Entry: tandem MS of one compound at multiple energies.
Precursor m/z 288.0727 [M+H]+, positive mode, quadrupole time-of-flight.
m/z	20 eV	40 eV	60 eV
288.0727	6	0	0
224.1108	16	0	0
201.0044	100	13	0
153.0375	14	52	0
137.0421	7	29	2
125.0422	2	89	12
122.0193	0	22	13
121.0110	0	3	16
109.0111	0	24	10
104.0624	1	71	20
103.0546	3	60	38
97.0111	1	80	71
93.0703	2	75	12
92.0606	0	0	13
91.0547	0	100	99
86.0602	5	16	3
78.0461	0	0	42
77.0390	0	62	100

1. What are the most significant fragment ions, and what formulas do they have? 201.0044 C8H9O2S2+, 137.0421 C8H9S+, 125.0422 C7H9S+, 122.0193 C7H6S+, 121.0110 C7H5S+, 109.0111 C6H5S+, 86.0602 C4H8NO+
2. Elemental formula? C12H17NO3S2
3. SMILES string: CC1(c2ccc(S(=O)(=O)N3CCOCC3)s2)CC1
